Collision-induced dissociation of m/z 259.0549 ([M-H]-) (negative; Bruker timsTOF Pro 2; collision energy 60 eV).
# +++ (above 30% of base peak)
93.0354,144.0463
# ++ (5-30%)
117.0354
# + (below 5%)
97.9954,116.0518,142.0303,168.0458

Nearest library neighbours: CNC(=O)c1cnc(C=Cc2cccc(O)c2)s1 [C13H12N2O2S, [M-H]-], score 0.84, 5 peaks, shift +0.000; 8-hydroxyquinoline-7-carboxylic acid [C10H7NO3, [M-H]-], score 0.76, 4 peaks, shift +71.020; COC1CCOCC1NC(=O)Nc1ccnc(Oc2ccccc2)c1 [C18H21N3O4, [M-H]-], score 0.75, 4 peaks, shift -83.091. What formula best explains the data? C13H12N2O2S. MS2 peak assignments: 117.0354 C8H5O-; 93.0354 C6H5O-. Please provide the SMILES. CNC(=O)c1cnc(C=Cc2ccc(O)cc2)s1.
